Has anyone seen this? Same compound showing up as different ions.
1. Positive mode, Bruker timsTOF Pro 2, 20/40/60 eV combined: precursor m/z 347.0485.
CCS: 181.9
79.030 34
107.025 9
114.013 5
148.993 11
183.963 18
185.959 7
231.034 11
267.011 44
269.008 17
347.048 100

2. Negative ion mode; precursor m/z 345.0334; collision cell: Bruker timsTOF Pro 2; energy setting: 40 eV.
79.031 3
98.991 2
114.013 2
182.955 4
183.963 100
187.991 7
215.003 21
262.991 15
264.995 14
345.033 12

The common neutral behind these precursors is 346.0412 from 347.0485 as [M+H]+, 346.0407 from 345.0334 as [M-H]-.
FORMULA	C14H11ClN6OS
FRAGMENTS	from the [M-H]- precursor, 264.995 C10H6ClN4OS-, 215.003 C9H3N4OS-, 183.963 C7H3ClNOS-
SMILES	Cn1cnnc1Sc1ccc(NC(=O)c2cnccn2)cc1Cl
